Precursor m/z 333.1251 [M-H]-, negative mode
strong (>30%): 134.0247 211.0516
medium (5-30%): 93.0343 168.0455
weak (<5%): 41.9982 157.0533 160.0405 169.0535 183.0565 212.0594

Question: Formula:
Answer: C20H18N2O3
Question: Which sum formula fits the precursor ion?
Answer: C20H17N2O3-
Question: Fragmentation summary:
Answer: 211.0516 C12H7N2O2-; 183.0565 C11H7N2O-; 134.0247 C7H4NO2-; 93.0343 C6H5O-; 41.9982 CNO-
Question: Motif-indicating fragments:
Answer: 41.9982 = cyanate
Question: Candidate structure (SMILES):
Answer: O=C(Nc1cccc(OCCOc2ccccc2)c1)c1cccnc1
Question: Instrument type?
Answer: Orbitrap ID-X
Question: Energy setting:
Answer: NCE 60
